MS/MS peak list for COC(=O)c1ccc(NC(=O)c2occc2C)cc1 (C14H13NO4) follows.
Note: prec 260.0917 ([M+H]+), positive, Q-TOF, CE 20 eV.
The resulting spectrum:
260.092 100
109.029 80
228.066 46
216.102 25
184.076 19
178.050 8
83.049 8
134.060 5
